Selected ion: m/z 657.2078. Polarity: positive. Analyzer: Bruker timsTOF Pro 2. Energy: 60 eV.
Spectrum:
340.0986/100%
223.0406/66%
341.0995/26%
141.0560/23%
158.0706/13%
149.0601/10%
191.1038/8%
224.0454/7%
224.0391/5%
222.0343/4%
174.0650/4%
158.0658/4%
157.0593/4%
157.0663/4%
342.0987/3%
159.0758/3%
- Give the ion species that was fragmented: [2M+Na]+
- Which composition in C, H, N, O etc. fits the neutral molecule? C17H19NO3S
- Which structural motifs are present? methoxy, aniline nitrogen, sulfonamide, benzene ring
- 2D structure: COc1cc(C)c(C)cc1S(=O)(=O)N1CCc2ccccc21
